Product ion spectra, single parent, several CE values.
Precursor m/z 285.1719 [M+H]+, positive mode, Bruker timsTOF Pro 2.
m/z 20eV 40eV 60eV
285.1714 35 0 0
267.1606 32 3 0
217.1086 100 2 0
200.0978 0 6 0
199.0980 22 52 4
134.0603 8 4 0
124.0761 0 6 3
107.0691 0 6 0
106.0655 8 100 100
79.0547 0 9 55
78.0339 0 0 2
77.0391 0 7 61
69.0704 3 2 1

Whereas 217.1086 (C11H13N4O+) is the most intense fragment under gentle conditions, 106.0655 (C7H8N+) prevails under harsh ones.
{"fragments": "267.1606 C16H19N4+, 217.1086 C11H13N4O+, 199.0980 C11H11N4+, 106.0655 C7H8N+, 77.0391 C6H5+", "formula": "C16H20N4O", "name": "N-[1-(1-cyclopropylethyl)-1H-pyrazol-4-yl]-4-ethylpyridine-2-carboxamide", "smiles": "CCc1ccnc(C(=O)Nc2cnn(C(C)C3CC3)c2)c1"}
